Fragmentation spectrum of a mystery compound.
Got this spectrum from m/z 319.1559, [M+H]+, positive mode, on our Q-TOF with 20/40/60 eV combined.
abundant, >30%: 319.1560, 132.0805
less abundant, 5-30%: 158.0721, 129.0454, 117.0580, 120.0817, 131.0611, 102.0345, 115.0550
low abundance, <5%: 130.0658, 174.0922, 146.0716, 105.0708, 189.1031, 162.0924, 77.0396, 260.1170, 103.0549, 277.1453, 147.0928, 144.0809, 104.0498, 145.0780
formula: C19H18N4O
smiles: CC(=O)Nc1cccc2c1CCN(c1cnc3ccccc3n1)C2
